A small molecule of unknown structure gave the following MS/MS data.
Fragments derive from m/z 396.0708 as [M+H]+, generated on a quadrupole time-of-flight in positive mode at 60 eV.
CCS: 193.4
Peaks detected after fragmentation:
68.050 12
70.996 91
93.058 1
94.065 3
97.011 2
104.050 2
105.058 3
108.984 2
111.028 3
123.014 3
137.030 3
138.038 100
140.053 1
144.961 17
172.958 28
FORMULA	C18H19Cl2N3OS
SMILES	N1(C(=O)c2cccc(Cl)c2Cl)CCN(Cc2csc(C3CC3)n2)CC1
